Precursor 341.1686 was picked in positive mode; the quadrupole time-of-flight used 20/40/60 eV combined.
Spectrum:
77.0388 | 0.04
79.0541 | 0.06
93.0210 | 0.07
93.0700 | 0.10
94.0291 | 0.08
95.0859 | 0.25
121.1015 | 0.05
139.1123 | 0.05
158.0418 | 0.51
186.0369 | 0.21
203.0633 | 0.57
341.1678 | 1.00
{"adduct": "[M+H]+", "formula": "C17H22F2N2O3", "groups": "amide; pyridine", "smiles": "O=C(NC1CCCC12CCOCC2)c1cccc(OCC(F)F)n1", "name": "6-(2,2-difluoroethoxy)-N-{8-oxaspiro[4.5]decan-1-yl}pyridine-2-carboxamide"}
